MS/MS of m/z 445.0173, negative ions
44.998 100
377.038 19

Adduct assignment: [M+HCOO]-. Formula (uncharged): C16H18BrClN2O3. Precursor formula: C17H19BrClN2O5-. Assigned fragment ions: 44.998 CHO2-. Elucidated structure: CCOC(=O)c1nc(Br)n(C(C)C)c1C(O)c1ccc(Cl)cc1. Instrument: Orbitrap ID-X. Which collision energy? NCE 20.
